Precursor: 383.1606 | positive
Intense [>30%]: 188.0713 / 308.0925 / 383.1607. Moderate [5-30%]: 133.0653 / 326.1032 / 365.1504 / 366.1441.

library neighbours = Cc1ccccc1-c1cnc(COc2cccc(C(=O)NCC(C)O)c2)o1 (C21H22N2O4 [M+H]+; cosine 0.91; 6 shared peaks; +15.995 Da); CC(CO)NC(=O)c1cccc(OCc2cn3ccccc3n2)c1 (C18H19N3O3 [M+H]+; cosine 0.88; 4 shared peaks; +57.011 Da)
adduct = [M+H]+
formula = C21H22N2O5
neutral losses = H2O (water) to 365.1504
name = N-(2-hydroxypropyl)-3-{[5-(4-methoxyphenyl)-1,3-oxazol-2-yl]methoxy}benzamide
smiles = COc1ccc(-c2cnc(COc3cccc(C(=O)NCC(C)O)c3)o2)cc1
instrument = Bruker timsTOF Pro 2
collision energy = 20 eV
ccs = 197.3
